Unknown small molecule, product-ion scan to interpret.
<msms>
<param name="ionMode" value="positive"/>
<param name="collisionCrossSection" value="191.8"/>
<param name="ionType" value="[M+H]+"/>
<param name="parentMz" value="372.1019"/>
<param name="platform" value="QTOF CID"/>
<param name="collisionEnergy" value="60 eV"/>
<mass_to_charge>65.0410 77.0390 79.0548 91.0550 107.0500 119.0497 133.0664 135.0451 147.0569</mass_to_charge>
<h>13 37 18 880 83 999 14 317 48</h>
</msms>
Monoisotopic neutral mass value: 371.0940
Can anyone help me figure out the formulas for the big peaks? 119.0497 C8H7O+, 107.0500 C7H7O+, 91.0550 C7H7+
So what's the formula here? C18H17N3O4S
Unsaturation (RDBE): 12
Assigned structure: Cc1ccc(-c2nnc(NS(=O)(=O)c3ccc4c(c3)CCO4)o2)c(C)c1
